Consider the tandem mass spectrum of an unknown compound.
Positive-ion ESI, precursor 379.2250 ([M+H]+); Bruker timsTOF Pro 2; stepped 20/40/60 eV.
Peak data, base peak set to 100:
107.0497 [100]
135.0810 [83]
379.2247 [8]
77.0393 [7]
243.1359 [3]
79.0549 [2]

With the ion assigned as [M+H]+, the free molecule has mass 379.2250 - 1.0073 = 378.2177.
Formula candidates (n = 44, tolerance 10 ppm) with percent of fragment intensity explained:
C20H30F4O2 -1.2 ppm, 100%
C21H26N6O +2.4 ppm, 100%
C25H30O3 -4.7 ppm, 100%
Both C21H26N6O and C25H30O3 annotate the same product ions, yet the formula is C21H26N6O (+2.4 ppm, RDBE 12).
Fragment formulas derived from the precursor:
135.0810 C9H11O+, loss of C12H16N6
107.0497 C7H7O+, loss of C14H20N6; hydroxybenzyl
77.0393 C6H5+, loss of C15H22N6O; phenyl
Candidate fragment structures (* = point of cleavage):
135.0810 *Cc1ccc(OCC)cc1
77.0393 *c1ccc(*)cc1
The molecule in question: 9-cyclopropyl-6-{4-[(4-ethoxyphenyl)methyl]piperazin-1-yl}-9H-purine (C21H26N6O), SMILES CCOc1ccc(CN2CCN(c3ncnc4c3ncn4C3CC3)CC2)cc1.
